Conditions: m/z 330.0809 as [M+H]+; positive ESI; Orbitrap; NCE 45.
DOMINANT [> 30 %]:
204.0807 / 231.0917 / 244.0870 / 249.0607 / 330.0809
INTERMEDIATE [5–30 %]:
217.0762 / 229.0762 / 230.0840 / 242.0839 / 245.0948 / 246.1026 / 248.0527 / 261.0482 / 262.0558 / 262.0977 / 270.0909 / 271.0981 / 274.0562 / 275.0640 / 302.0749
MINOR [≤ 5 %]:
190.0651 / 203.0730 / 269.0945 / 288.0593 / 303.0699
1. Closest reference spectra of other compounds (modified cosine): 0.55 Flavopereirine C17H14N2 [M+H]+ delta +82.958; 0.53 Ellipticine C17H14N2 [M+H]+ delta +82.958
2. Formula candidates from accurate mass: C18H11N5S (+0.3 ppm), C16H18Cl2FNO (-4.0 ppm), C9H16F5NO4S (+4.9 ppm); 35 CHNOPSFCl formulas within 5 ppm
3. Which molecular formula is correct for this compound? C18H11N5S
4. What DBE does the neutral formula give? 16
5. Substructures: benzene ring; pyridine
6. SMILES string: c1ccc(-c2cc(-c3nn4cnnc4s3)c3ccccc3n2)cc1
7. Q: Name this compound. 2-phenyl-4-[1,2,4]triazolo[3,4-b][1,3,4]thiadiazol-6-ylquinoline
